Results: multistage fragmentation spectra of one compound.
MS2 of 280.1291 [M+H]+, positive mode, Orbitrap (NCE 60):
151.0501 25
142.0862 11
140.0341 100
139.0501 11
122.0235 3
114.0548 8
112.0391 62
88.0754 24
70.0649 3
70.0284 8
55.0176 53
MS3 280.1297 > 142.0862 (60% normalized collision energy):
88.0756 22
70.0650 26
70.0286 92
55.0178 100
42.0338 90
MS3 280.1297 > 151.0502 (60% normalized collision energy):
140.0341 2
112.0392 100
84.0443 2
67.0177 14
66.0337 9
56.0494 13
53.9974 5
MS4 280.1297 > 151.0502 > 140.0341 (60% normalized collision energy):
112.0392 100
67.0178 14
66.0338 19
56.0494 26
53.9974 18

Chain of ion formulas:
C13H18N3O4+ -(C6H6N2O2)-> C7H12NO2+
C13H18N3O4+ -(C6H11NO2)-> C7H7N2O2+
1. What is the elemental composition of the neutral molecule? C13H17N3O4
2. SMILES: O=C(NCCC(=O)N1CCOCC1)c1ncccc1O
